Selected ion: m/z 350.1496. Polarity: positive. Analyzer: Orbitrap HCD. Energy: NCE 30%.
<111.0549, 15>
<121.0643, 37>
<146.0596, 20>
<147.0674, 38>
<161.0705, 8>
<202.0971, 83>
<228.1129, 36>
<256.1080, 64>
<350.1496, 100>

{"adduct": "[M+H]+", "formula": "C20H19N3O3", "fragments": "256.1080 C14H14N3O2+, 228.1129 C13H14N3O+, 202.0971 C11H12N3O+, 147.0674 C9H9NO+, 121.0643 C8H9O+", "smiles": "Cc1ccc(Oc2ccc(NC(=O)C(C)Oc3ccccc3)cc2)nn1"}
